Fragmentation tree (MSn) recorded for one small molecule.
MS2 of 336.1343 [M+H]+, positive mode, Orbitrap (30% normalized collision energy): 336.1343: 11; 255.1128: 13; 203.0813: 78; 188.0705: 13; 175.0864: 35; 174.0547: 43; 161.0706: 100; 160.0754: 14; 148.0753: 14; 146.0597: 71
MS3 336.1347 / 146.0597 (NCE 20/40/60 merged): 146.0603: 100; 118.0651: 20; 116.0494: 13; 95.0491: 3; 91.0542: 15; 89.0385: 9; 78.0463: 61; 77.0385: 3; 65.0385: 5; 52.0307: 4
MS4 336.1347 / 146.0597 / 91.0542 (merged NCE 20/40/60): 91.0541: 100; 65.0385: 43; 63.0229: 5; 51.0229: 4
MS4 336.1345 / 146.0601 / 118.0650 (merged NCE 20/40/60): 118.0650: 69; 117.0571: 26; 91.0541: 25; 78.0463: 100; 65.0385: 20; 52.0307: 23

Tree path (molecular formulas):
C19H18N3O3+, minus C10H10N2O2 gives C9H8NO+, minus C2HNO gives C7H7+
C19H18N3O3+, minus C10H10N2O2 gives C9H8NO+, minus CO gives C8H8N+
Identify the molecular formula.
C19H17N3O3
In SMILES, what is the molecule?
COc1ccccc1-c1cc(CNc2nc3cc(C)ccc3o2)on1
